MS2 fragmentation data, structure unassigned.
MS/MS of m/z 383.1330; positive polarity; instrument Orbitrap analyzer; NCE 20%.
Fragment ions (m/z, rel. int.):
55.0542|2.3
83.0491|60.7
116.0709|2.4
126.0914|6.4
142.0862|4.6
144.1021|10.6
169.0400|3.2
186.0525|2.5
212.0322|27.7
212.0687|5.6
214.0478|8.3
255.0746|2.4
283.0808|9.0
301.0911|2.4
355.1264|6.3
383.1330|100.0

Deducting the [M+H]+ adduct from the precursor gives 383.1330 - 1.0073 = 382.1257 Da.
Of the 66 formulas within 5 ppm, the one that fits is C17H17F3N4O3 (+1.2 ppm, RDBE 10).
So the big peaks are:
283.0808 C12H10F3N4O+, loss of C5H8O2
144.1021 C7H14NO2+, loss of C10H4F3N3O
142.0862 C7H12NO2+, loss of C10H6F3N3O
126.0914 C7H12NO+, loss of C10H6F3N3O2
83.0491 C5H7O+, loss of C12H11F3N4O2
Q: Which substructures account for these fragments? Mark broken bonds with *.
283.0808 *CCN(*)C(=O)c1cn(-c2cccc(C(F)(F)F)c2)nn1
144.1021 *N1CCOCC12CCOC2
142.0862 *N1CCOCC12CCOC2
83.0491 *CC1(*)CCOC1
Conclusion: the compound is O=C(c1cn(-c2cccc(C(F)(F)F)c2)nn1)N1CCOCC12CCOC2, formula C17H17F3N4O3.
